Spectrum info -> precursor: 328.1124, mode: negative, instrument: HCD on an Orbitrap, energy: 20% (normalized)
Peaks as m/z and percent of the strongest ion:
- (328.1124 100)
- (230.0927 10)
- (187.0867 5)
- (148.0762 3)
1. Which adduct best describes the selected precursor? [M-H]-
2. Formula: C17H19N3O2S
3. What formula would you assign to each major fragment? 230.0927 C12H12N3O2-; 187.0867 C11H11N2O-; 148.0762 C9H10NO-
4. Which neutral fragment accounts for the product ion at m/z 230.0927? C5H6S
5. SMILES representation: CCC(=O)Nc1ccc(C(C)=NNC(=O)c2ccc(C)s2)cc1
